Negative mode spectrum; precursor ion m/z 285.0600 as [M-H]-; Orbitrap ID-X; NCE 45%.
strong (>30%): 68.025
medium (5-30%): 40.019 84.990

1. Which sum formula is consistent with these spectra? C11H9F3N4O2
2. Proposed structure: O=C(NCc1ccc(OC(F)(F)F)cc1)c1cn[nH]n1
